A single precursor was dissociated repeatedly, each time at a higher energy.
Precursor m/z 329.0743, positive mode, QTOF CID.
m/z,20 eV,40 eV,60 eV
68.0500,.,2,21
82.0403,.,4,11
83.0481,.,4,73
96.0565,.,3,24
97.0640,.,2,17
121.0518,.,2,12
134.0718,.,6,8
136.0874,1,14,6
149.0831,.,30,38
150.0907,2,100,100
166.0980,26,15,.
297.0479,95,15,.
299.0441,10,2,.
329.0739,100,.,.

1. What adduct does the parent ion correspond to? [M+H]+
2. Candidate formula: C12H16N4O3S2
3. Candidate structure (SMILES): O=S(=O)(NC1CCCn2nc(COC)nc21)c1cccs1
